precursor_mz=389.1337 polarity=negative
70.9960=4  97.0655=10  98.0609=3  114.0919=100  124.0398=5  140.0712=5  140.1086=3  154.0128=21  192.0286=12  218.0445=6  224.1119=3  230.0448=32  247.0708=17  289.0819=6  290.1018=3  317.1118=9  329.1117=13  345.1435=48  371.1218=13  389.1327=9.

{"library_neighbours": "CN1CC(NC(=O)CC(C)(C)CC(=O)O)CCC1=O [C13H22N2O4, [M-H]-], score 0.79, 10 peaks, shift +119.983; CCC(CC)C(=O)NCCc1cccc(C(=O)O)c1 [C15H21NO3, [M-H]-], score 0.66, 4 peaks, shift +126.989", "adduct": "[M-H]-", "neutral_mass": "390.1413", "formula": "C20H23FN2O3S", "groups": "carboxylic acid, amide, benzene ring, thiazole, aryl fluoride", "smiles": "n1c(-c2ccc(F)cc2)sc2c1CCCC2NC(=O)CC(C)(C)CC(=O)O", "instrument": "Bruker timsTOF Pro 2", "collision_energy": "40 eV", "ccs": "197.9"}
